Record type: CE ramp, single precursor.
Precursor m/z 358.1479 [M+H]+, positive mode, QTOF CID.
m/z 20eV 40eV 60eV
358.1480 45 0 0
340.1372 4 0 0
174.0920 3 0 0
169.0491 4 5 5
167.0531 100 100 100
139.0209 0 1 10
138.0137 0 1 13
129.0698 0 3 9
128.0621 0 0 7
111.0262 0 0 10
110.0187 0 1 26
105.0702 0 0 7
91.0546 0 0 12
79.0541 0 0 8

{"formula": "C20H23NO3S", "smiles": "CCCc1cc(C(=O)N2CC(C(=O)O)C(c3ccccc3)C2)sc1C"}
